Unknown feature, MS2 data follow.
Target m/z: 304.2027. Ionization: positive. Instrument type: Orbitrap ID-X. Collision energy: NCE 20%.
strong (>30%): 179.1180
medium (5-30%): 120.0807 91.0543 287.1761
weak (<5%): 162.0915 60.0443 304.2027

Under [M+H]+, neutral M equals 304.2027 - 1.0073 = 303.1954 Da.
The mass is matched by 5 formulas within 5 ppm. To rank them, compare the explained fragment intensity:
C17H25N3O2 +2.5 ppm, 100%
C10H25N9S +0.2 ppm, 28%
C14H26FN3O3 -1.3 ppm, 5%
Discriminating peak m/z 179.1180: C17H25N3O2 explains as C10H15N2O+; C10H25N9S has no candidate.
The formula C17H25N3O2 best accounts for the observed fragments, at +2.5 ppm and RDBE 7.
Which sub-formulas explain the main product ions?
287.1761 C17H23N2O2+, loss of ammonia (H3N)
179.1180 C10H15N2O+, loss of C7H11NO
120.0807 C8H10N+, loss of C9H16N2O2
91.0543 C7H7+, loss of C10H19N3O2; benzyl/tropylium
The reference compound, NC(=O)CCN(Cc1ccccc1)C(=O)NC1CCCCC1, has the formula C17H25N3O2.
